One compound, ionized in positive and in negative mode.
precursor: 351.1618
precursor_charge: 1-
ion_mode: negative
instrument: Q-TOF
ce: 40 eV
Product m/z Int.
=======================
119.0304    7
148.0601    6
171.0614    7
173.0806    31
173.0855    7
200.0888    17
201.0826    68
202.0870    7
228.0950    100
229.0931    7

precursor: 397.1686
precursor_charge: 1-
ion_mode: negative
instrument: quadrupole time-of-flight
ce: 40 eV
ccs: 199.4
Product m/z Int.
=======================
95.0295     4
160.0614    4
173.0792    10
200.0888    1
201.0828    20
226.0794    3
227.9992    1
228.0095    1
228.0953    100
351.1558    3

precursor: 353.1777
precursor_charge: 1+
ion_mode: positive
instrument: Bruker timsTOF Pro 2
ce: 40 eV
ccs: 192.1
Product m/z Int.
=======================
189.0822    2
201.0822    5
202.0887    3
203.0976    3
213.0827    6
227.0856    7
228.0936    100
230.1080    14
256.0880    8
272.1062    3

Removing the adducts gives 352.1691 from 351.1618 as [M-H]-, 352.1704 from 397.1686 as [M+HCOO]-, 352.1704 from 353.1777 as [M+H]+.
Formula	C20H21FN4O
Fragments	from the [M-H]- precursor, 228.0950 C13H11FN3-, 201.0826 C12H10FN2-, 200.0888 C13H11FN-
Smiles	O=C(NC1CC=CCC1)N1CCc2nnc(-c3cccc(F)c3)cc2C1
Name	N-(cyclohex-3-en-1-yl)-3-(3-fluorophenyl)-5H,6H,7H,8H-pyrido[4,3-c]pyridazine-6-carboxamide
